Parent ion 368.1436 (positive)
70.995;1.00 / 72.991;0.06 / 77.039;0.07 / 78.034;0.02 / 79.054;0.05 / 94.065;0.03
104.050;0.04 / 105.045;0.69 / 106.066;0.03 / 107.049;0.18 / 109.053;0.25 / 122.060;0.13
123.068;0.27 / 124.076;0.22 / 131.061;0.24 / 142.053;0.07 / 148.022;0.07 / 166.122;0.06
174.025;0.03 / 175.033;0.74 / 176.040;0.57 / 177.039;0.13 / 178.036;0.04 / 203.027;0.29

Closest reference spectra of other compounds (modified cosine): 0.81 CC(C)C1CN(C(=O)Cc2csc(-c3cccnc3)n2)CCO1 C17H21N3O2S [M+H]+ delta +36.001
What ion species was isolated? [M+H]+
Possible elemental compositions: C12H23ClFN7OS (+1.6 ppm), C20H21N3O2S (+2.4 ppm), C9H21ClF3N7O3 (+4.6 ppm), C17H17N7O3 (-8.1 ppm), C13H26N3O5PS (+8.8 ppm); 85 CHNOPSFCl formulas within 10 ppm
Formula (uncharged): C20H21N3O2S
Major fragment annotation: 203.027 C10H7N2OS+; 176.040 C9H8N2S+; 175.033 C9H7N2S+; 124.076 C7H10NO+; 123.068 C7H9NO+; 122.060 C7H8NO+; 107.049 C7H7O+; 77.039 C6H5+
Write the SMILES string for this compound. CCCOc1ccc(NC(=O)Cc2csc(-c3cccnc3)n2)c(C)c1
Name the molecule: N-(2-methyl-4-propoxyphenyl)-2-[2-(pyridin-3-yl)-1,3-thiazol-4-yl]acetamide
MS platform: Bruker timsTOF Pro 2
CE: 60 eV
CCS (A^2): 198.6
